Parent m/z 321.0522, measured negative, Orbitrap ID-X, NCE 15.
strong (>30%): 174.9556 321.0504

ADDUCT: [M+Cl]-
FORMULA: C9H11FN6O4
PRECURSOR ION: C9H11ClFN6O4-
RDBE: 7
GROUPS: alcohol, pyrimidine
SMILES: [N-]=[N+]=NC1(CO)OC(n2ccc(N)nc2=O)C(F)C1O
NAME: Azvudine
